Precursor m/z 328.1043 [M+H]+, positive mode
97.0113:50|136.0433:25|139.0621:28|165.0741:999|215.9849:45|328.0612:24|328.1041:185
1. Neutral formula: C15H21NO3S2
2. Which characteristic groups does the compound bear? amide; sulfone; thiophene
3. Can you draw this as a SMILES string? CS(=O)(=O)C1CN(C(=O)C2(c3cccs3)CCCCC2)C1
4. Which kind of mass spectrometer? Bruker timsTOF Pro 2
5. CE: 20 eV
6. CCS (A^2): 172.5
